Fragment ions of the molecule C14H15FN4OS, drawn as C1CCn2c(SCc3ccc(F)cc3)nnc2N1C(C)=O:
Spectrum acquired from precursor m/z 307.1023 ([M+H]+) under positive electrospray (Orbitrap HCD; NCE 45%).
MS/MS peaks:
109.045 100; 156.046 80; 169.054 6; 198.057 27; 265.092 45; 307.102 5
